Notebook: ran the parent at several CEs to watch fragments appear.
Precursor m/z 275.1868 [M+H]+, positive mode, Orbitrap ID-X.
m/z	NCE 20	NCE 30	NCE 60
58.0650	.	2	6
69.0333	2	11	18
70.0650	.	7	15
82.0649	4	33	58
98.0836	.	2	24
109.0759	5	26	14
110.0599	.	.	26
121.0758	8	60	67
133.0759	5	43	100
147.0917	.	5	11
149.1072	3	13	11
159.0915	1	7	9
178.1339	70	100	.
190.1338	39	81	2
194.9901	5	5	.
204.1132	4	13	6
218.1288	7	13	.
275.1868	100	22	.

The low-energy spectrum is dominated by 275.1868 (C15H23N4O+), the high-energy spectrum by 133.0759 (C8H9N2+).
- Annotate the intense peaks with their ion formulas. 218.1288 C12H16N3O+, 204.1132 C11H14N3O+, 190.1338 C11H16N3+, 178.1339 C10H16N3+, 149.1072 C9H13N2+, 147.0917 C9H11N2+, 133.0759 C8H9N2+, 121.0758 C7H9N2+
- Proposed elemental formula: C15H22N4O
- SMILES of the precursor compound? CN1CCN(c2ncccc2CNC(=O)C2CC2)CC1
